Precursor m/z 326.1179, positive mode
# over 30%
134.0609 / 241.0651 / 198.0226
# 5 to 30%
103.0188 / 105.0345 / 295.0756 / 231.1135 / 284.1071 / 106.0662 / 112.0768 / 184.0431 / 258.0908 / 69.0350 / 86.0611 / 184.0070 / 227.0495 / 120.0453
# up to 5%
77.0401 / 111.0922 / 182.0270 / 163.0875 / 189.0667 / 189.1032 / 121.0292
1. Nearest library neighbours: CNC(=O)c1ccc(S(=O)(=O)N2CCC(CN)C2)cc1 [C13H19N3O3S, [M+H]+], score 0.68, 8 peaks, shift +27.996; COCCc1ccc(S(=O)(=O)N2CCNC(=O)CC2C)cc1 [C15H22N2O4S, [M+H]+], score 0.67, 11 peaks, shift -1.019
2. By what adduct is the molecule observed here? [M+H]+
3. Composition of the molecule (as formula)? C14H19N3O4S
4. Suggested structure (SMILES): N1(S(=O)(=O)c2ccc(C(=O)NC)cc2)CCNC(=O)CC1C
5. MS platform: Bruker timsTOF Pro 2
6. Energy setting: 40 eV
